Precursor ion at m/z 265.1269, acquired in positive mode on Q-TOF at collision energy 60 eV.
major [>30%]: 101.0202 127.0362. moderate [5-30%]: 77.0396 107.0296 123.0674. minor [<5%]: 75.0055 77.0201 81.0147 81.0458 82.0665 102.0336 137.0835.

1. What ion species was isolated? [M+H]+
2. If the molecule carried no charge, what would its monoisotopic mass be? 264.1187
3. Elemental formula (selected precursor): C13H15F2N4+
4. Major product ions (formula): 127.0362 C7H5F2+; 123.0674 C5H7N4+; 107.0296 C7H4F+; 77.0396 C6H5+
5. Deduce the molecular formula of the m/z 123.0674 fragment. C5H7N4+
6. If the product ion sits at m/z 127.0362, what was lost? C6H10N4
7. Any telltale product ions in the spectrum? 77.0396 = phenyl
8. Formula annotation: C13H14F2N4
9. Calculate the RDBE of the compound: 8
10. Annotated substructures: aniline nitrogen; benzene ring; aryl fluoride
11. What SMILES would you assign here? Cn1c(NCc2ccc(F)c(F)c2)nnc1C1CC1
